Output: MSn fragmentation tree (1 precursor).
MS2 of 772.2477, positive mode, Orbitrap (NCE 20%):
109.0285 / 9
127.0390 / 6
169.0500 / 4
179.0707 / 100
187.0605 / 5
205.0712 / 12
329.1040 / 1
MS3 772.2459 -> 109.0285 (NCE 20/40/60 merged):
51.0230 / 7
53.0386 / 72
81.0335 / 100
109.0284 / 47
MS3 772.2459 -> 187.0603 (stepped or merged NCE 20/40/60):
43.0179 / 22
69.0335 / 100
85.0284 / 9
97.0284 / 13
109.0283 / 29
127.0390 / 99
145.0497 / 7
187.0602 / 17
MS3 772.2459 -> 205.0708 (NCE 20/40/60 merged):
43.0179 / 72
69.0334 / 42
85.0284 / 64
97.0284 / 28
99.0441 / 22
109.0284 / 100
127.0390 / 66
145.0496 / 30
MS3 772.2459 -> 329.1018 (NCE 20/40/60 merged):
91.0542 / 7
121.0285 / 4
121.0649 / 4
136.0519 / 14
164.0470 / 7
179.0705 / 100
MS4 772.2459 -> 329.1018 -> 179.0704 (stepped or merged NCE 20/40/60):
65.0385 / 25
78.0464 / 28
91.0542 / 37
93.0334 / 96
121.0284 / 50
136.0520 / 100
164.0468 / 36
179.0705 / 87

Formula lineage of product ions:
C37H42NO17+ -(C31H37NO15)-> C6H5O2+
C37H42NO17+ -(C29H31NO12)-> C8H11O5+
C37H42NO17+ -(C29H29NO11)-> C8H13O6+
C37H42NO17+ -(C19H25NO11)-> C18H17O6+ -(C8H6O3)-> C10H11O3+
{"adduct": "[M+H]+", "formula": "C37H41NO17", "class": "Hydrolyzable tannins", "smiles": "COc1cc(C)c(C(=O)Oc2cc(C)c(C(=O)Oc3cc(C)c(C(=O)NC(C)C(=O)O)c(O)c3)c(OC3OC(CO)C(O)C(O)C3OC(C)=O)c2)c(OC)c1", "name": "Amidepsine H"}
